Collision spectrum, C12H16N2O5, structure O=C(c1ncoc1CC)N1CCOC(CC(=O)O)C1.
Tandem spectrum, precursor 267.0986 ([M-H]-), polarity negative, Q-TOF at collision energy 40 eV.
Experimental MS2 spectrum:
+++ [>30%]	96.046
++ [5-30%]	81.022 / 140.035
+ [<5%]	94.030 / 151.086
